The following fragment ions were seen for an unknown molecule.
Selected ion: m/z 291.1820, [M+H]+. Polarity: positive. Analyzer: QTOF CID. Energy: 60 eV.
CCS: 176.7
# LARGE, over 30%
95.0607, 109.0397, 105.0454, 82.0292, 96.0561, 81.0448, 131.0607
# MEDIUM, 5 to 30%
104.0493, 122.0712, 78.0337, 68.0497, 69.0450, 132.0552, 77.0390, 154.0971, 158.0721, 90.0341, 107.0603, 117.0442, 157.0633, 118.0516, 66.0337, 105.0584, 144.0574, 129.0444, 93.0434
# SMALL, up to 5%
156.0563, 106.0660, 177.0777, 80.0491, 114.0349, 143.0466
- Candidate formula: C15H22N4O2
- Candidate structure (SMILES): COCCn1cc(C2C(C#N)CC(=O)N2C(C)(C)C)cn1
- What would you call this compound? (2R,3R)-1-tert-butyl-2-[1-(2-methoxyethyl)-1H-pyrazol-4-yl]-5-oxopyrrolidine-3-carbonitrile
